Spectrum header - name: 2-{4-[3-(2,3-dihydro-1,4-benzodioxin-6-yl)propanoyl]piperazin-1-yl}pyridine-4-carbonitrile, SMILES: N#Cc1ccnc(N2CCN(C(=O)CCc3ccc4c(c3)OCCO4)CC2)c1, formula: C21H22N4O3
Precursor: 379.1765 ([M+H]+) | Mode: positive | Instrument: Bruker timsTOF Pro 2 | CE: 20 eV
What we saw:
146.0721 Th, 0.06
149.0604 Th, 0.45
189.1144 Th, 1.00
191.0712 Th, 0.11
379.1772 Th, 0.66
Collision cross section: 184.9
